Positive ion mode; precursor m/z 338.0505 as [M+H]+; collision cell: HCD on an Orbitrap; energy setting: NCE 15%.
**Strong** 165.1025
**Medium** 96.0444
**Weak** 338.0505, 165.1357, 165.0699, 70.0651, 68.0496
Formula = C14H16BrN3O2
Smiles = Cc1nc(CN2CCC(Oc3ccncc3Br)C2)co1
